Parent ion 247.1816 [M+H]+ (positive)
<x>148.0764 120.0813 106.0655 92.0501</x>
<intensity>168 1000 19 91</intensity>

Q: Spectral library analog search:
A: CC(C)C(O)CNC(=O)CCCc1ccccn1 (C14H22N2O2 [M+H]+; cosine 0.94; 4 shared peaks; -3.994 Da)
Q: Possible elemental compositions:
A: C12H23FN2O2 (-0.1 ppm), C14H27ClO (-2.9 ppm), C15H22N2O (+4.5 ppm), C12H26N2OS (-9.2 ppm); 5 CHNOPSFCl formulas within 10 ppm
Q: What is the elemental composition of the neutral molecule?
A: C15H22N2O
Q: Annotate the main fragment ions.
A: 148.0764 C9H10NO+; 120.0813 C8H10N+; 92.0501 C6H6N+
Q: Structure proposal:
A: CN(C(=O)CCCc1ccccn1)C1CCCC1
Q: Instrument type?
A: Bruker timsTOF Pro 2
Q: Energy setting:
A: 40 eV
